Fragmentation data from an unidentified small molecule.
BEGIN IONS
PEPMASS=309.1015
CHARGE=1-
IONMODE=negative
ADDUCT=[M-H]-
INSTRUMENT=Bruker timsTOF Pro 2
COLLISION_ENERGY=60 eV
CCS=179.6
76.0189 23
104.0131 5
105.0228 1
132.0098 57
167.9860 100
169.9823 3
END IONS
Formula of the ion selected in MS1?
C15H18ClN2O3-
Annotate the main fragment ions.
167.9860 C7H3ClNO2-; 132.0098 C7H2NO2-; 104.0131 C6H2NO-; 76.0189 C5H2N-
Precursor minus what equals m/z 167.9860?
C8H15NO
Assigned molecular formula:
C15H19ClN2O3
What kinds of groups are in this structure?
amide; lactam; benzene ring; aryl chloride
Structure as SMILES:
CC(C)Oc1ccc(NC(=O)C2CCCC(=O)N2)c(Cl)c1
